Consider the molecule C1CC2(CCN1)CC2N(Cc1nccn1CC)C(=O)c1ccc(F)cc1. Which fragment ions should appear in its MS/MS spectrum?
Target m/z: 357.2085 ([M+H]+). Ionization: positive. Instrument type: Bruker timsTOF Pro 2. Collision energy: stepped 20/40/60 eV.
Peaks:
75.023:2 81.045:23 95.029:17 109.076:100 123.025:48 248.121:4 261.141:5 357.209:80
